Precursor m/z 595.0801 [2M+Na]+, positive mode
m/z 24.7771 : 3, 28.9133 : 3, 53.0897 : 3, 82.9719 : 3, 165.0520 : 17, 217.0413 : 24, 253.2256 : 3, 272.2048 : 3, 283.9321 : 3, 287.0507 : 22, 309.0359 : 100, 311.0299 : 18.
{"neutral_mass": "286.0446", "formula": "C11H14N2O3S2", "smiles": "C=CCN(C(=O)c1cscn1)C1CCS(=O)(=O)C1", "instrument": "Bruker timsTOF Pro 2", "collision_energy": "60 eV", "ccs": "229.6"}
